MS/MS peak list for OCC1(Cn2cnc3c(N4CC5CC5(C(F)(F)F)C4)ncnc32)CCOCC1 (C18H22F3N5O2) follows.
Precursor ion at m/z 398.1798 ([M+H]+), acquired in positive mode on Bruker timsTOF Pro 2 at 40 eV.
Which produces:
398.1806 / 945 = C18H23F3N5O2+, 380.1683 / 28 = C18H21F3N5O+, 270.0969 / 999 = C11H11F3N5+, 250.0900 / 66 = C11H10F2N5+, 230.0840 / 68 = C11H9FN5+, 129.0916 / 91 = C7H13O2+, 111.0805 / 27 = C7H11O+, 81.0700 / 45 = C6H9+
